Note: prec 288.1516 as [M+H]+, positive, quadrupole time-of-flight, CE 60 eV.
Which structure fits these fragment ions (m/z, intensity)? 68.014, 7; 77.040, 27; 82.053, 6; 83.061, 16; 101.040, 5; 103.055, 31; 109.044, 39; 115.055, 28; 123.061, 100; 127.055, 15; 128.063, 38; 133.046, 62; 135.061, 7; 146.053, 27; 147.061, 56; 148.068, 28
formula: C16H18FN3O
groups: amide; benzene ring; pyrazole; aryl fluoride
smiles: Cc1cc(C(NC(=O)c2cn[nH]c2C)C2CC2)ccc1F
